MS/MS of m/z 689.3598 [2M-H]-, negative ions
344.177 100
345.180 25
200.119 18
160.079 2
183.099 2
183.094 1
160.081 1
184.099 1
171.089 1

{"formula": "C22H23N3O", "fragments": "344.177 C22H22N3O-, 200.119 C12H14N3-", "rdbe": "13", "groups": "amide; benzene ring; piperidine; imidazole", "smiles": "c1ccccc1C1CC1C(=O)N1CCC(c2nc3ccccc3[nH]2)CC1", "instrument": "Bruker timsTOF Pro 2", "collision_energy": "60 eV", "ccs": "264.8"}
